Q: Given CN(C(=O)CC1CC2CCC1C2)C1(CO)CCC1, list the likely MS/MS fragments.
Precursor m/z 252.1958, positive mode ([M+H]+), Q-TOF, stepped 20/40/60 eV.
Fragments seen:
252.196, 1.00 <C15H26NO2+> | 234.186, 0.03 <C15H24NO+> | 221.154, 0.03 <C14H21O2+> | 168.139, 0.52 <C10H18NO+> | 137.096, 0.08 <C9H13O+> | 119.086, 0.03 <C9H11+> | 116.107, 1.00 <C6H14NO+> | 109.102, 0.32 <C8H13+> | 98.097, 0.69 <C6H12N+> | 95.086, 0.43 <C7H11+> | 93.070, 0.04 <C7H9+> | 91.055, 0.03 <C7H7+> | 81.070, 0.03 <C6H9+> | 70.066, 0.03 <C4H8N+> | 67.055, 0.20 <C5H7+> | 65.039, 0.02 <C5H5+>
CCS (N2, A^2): 162.7
